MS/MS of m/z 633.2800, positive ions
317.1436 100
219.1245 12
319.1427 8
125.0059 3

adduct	[2M+H]+
formula	C16H20N4OS
precursor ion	C32H41N8O2S2+
fragments	317.1436 C16H21N4OS+, 219.1245 C11H15N4O+, 125.0059 C6H5OS+
smiles	Cc1ccc(C(=O)N2CCC(c3nnc4n3CCC4)CC2)s1
instrument	Bruker timsTOF Pro 2
collision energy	40 eV
ccs	239.7
